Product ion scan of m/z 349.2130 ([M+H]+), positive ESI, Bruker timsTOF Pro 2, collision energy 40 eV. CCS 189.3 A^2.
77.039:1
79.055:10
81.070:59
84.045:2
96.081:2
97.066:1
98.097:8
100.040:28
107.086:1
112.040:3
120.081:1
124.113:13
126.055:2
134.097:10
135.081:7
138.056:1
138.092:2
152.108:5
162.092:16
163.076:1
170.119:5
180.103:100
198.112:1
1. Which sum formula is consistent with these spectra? C19H28N2O4
2. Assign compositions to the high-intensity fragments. 180.103 C10H14NO2+, 162.092 C10H12NO+, 124.113 C8H14N+, 100.040 C4H6NO2+, 81.070 C6H9+
3. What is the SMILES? CC(C)(C)c1cnc(CCC(=O)N2C(C(=O)O)CC3CCCCC32)o1
